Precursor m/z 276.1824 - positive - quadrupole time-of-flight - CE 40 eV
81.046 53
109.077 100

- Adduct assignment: [M+H]+
- Exact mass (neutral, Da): 275.1746
- Give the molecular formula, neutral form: C14H21N5O
- Substructure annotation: pyrazole
- Report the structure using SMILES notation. CCn1cc(CNc2nnc(CC3CCCC3)o2)cn1
- Chemical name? 5-(cyclopentylmethyl)-N-[(1-ethyl-1H-pyrazol-4-yl)methyl]-1,3,4-oxadiazol-2-amine
